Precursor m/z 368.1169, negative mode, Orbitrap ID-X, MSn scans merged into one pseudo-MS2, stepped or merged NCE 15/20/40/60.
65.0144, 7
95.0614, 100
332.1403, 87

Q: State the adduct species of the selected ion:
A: [M+Cl]-
Q: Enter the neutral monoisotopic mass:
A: 333.1477
Q: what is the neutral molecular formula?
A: C20H19N3O2
Q: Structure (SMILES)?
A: Cc1cccc(C(=O)Nc2ccc(C(=O)n3nc(C)cc3C)cc2)c1
